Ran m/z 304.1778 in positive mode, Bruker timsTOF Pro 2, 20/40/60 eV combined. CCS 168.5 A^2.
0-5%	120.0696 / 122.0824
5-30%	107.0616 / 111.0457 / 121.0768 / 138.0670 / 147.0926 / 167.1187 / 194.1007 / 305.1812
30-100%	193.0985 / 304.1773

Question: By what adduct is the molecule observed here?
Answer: [M+H]+
Question: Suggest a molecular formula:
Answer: C15H21N5O2
Question: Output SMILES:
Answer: C1CCC(C(=O)Nc2cc(C)n(C)n2)C(c2nccn2C)O1
